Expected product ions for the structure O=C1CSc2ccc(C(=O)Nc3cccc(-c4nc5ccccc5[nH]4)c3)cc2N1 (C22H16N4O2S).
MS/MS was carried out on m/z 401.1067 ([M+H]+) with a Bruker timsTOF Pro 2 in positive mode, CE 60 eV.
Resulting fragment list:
92.0500 , 4 (C6H6N+)
122.0068 , 100 (C6H4NS+)
124.0031 , 5
136.0222 , 11 (C7H6NS+)
164.0173 , 59 (C8H6NOS+)
166.0144 , 4
181.0769 , 2 (C12H9N2+)
182.0842 , 13 (C12H10N2+)
192.0121 , 79 (C9H6NO2S+)
193.0768 , 11 (C13H9N2+)
194.0094 , 5
208.0870 , 3 (C13H10N3+)
209.0952 , 8
210.1019 , 6 (C13H12N3+)
211.0877 , 4 (C13H11N2O+)
236.0829 , 6 (C14H10N3O+)
Collision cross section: 208.8
